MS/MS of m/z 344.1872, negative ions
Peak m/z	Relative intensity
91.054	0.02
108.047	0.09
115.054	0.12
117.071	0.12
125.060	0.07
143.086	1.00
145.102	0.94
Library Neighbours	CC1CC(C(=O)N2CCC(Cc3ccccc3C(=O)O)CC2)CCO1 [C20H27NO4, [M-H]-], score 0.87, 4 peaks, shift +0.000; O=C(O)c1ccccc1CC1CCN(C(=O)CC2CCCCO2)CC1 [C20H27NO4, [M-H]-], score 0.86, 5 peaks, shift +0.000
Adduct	[M-H]-
Neutral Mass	345.1940
Formula	C20H27NO4
Fragments	145.102 C11H13-, 143.086 C11H11-, 125.060 C7H9O2-, 117.071 C9H9-, 115.054 C9H7-, 108.047 C6H6NO-
Groups	carboxylic acid, amide, benzene ring, piperidine
Smiles	O=C(O)c1ccccc1CC1CCN(C(=O)CCC2CCOC2)CC1
Instrument	Bruker timsTOF Pro 2
Collision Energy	60 eV
Ccs	189.0
